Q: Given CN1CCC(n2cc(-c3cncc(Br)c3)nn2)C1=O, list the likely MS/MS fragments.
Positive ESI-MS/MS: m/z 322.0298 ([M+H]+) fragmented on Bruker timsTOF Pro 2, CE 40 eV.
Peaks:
90.034 4
96.045 5 C5H6NO+
98.061 58 C5H8NO+
99.069 14
117.046 9
144.069 10
195.964 100
222.988 14
